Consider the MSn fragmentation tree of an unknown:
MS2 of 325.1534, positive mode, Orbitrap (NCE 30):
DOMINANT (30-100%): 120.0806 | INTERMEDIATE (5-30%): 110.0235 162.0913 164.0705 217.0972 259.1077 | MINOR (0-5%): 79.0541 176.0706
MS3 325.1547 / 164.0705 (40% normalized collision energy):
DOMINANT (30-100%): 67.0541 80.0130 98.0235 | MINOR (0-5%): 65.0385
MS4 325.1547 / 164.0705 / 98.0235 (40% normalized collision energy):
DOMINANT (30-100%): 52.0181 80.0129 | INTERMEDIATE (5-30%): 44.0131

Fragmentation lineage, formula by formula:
C19H21N2O3+, minus C10H11NO gives C9H10NO2+, minus C5H6 gives C4H4NO2+
Adduct	[M+H]+
Formula	C19H20N2O3
Smiles	CC(=O)N(CN1C(=O)C2C3C=CC(C3)C2C1=O)c1ccc(C)cc1
